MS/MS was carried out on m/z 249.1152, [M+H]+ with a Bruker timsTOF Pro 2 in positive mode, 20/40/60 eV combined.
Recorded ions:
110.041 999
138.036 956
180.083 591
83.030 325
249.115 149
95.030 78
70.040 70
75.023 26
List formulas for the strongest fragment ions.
180.083 C10H11FNO+, 138.036 C7H5FNO+, 110.041 C6H5FN+
If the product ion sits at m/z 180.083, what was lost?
C2H3N3
Elemental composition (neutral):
C12H13FN4O
Present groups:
amide, benzene ring, aryl fluoride
SMILES:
CC(CC(=O)Nc1ccc(F)cc1)n1cncn1
